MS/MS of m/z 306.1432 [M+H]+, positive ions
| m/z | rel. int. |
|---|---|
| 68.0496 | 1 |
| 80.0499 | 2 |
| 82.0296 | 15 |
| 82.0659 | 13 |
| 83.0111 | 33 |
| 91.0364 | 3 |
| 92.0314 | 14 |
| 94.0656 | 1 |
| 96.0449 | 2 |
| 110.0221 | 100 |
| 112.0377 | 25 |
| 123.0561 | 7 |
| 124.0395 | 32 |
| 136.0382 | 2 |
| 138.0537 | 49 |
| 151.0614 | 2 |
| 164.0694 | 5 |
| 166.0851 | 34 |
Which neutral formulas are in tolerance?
C13H18F3N3O2 (+2.7 ppm), C11H15N9O2 (+3.5 ppm), C15H19N3O4 (-5.4 ppm); 24 CHNOPSFCl formulas within 10 ppm
Which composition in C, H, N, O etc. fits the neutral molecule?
C13H18F3N3O2
What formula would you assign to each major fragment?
166.0851 C9H12NO2+, 138.0537 C5H7F3N+, 124.0395 C6H6NO2+, 110.0221 C3H3F3N+, 83.0111 C2H2F3+
Substructures:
amide; tertiary amine; piperidine; trifluoromethyl
SMILES:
Cc1nc(C(=O)NC2CCCN(CC(F)(F)F)C2)c(C)o1
MS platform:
Bruker timsTOF Pro 2
Energy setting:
60 eV
CCS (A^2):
164.5
